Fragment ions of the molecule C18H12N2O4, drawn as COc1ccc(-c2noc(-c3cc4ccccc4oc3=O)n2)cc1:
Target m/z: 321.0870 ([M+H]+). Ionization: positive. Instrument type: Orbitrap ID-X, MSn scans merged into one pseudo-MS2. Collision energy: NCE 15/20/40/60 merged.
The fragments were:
s, >30%: [89.0385 [C7H5+]; 129.0446 [C8H5N2+]; 173.0233; 191.0338]
m, 5-30%: [75.0228 [C6H3+]; 91.0541 [C7H7+]; 101.0385 [C8H5+]; 119.0491 [C8H7O+]; 145.0283 [C9H5O2+]; 321.0863 [C18H13N2O4+]]
w, <5%: [51.0229; 63.0229 [C5H3+]]
